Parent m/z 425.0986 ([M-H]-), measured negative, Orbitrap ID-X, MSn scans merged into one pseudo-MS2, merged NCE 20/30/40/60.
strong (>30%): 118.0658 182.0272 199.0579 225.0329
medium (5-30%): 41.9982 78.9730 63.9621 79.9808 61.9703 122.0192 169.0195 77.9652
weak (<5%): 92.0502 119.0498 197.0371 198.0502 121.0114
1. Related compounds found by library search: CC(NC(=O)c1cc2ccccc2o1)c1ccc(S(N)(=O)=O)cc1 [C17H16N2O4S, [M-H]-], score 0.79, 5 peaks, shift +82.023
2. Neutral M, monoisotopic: 426.1072
3. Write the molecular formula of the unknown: C22H22N2O3S2
4. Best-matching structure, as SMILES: NS(=O)(=O)c1ccc(CCNC(=O)C(Sc2ccccc2)c2ccccc2)cc1
